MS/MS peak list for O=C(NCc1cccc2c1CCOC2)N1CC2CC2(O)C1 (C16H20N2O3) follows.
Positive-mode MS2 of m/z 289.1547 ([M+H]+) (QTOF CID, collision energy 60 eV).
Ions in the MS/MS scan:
{"ms2": [[128.0624, 6, "C10H8+"], [117.0705, 50, "C9H9+"], [115.0547, 100, "C9H7+"], [91.0547, 60, "C7H7+"]]}
Collision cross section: 170.6
